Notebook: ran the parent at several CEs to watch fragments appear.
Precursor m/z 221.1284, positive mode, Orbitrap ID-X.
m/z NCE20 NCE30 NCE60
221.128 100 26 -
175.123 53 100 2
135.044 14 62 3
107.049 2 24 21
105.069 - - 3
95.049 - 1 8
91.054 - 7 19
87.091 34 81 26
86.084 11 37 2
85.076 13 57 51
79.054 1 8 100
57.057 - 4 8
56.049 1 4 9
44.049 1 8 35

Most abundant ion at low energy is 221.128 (C12H17N2O2+); at high energy it is 79.054 (C6H7+).
adduct: [M+H]+
fragments: 175.123 C11H15N2+, 135.044 C8H7O2+, 107.049 C7H7O+, 91.054 C7H7+, 87.091 C4H11N2+, 86.084 C4H10N2+, 85.076 C4H9N2+, 79.054 C6H7+
formula: C12H16N2O2
smiles: O=C(O)C(c1ccccc1)N1CCNCC1
